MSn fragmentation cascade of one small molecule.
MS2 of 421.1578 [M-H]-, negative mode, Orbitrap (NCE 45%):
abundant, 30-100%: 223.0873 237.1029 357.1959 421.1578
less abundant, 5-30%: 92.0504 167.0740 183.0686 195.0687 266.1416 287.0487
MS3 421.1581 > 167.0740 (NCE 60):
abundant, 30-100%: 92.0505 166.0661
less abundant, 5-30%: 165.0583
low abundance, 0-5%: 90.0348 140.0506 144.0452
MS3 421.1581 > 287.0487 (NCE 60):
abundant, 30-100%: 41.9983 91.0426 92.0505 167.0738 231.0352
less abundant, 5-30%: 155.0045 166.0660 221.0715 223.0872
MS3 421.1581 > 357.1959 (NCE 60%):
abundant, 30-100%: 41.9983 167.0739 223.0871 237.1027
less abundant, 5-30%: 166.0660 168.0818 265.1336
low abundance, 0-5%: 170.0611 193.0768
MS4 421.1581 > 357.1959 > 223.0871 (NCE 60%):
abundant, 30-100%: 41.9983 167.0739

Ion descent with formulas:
C24H25N2O3S- -(C10H14)-> C14H11N2O3S-
Q: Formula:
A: C24H26N2O3S
Q: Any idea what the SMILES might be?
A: c1ccccc1NS(=O)(=O)c1ccc(C(=O)N(CCCC)Cc2ccccc2)cc1
